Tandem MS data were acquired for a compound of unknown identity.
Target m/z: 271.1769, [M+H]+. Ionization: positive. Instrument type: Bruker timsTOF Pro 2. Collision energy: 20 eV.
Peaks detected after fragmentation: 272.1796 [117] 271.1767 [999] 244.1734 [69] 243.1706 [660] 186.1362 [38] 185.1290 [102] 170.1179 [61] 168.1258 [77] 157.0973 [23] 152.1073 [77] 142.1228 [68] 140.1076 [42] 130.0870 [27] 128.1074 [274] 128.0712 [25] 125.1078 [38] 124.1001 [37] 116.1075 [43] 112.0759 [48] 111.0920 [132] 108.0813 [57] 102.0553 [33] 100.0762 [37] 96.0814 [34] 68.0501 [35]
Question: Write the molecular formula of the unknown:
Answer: C12H22N4O3
Question: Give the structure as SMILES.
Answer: CC1CN(Cc2cn(CC(O)CO)nn2)CC(C)O1
Question: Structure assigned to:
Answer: 3-(4-{[(2R,6S)-2,6-dimethylmorpholin-4-yl]methyl}-1H-1,2,3-triazol-1-yl)propane-1,2-diol
